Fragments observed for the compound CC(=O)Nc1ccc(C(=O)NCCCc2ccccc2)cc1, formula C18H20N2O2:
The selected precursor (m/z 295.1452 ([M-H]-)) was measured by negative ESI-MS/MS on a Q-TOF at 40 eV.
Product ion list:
92.0510:1000(C6H6N-)  253.1350:268(C16H17N2O-)  134.0614:203(C8H8NO-)  133.0537:164(C8H7NO-)  295.1463:117(C18H19N2O2-)  118.0305:79(C7H4NO-)  189.0674:68(C10H9N2O2-)  117.0464:28(C7H5N2-)  135.0577:28(C7H7N2O-)  203.0817:27(C11H11N2O2-)
CCS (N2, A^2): 183.9
